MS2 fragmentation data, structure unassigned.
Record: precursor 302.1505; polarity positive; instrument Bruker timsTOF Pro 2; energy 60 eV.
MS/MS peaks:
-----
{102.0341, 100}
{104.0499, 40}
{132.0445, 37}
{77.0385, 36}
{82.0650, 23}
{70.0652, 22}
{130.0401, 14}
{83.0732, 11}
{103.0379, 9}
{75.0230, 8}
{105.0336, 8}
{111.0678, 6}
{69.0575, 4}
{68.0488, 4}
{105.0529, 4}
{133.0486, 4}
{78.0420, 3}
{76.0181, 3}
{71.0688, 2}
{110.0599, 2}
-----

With [M+H]+ as the ion type, we get M = 302.1505 - 1.0073 = 301.1432.
Candidates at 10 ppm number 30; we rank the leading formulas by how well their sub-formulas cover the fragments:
C16H19N3O3 +1.9 ppm, 99%
C10H20N7O2P +5.4 ppm, 95%
C9H16FN9O2 +7.1 ppm, 95%
C14H16FN7 -6.3 ppm, 93%
best_formula=C16H19N3O3 ppm_error=+1.9 rdbe=9
Identify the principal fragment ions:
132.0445 C8H6NO+, loss of C8H14N2O2
104.0499 C7H6N+, loss of C9H14N2O3
102.0341 C7H4N+, loss of C9H16N2O3
82.0650 C5H8N+, loss of C11H12N2O3
77.0385 C6H5+, loss of C10H15N3O3; phenyl
Bond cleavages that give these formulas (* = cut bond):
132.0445 *COc1ccccc1C#N
104.0499 *c1ccccc1C#N
102.0341 *c1ccccc1C#N
77.0385 *c1ccccc1*
The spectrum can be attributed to 1-[2-(2-cyanophenoxy)acetyl]-N,N-dimethylpyrrolidine-2-carboxamide, C16H19N3O3, CN(C)C(=O)C1CCCN1C(=O)COc1ccccc1C#N.
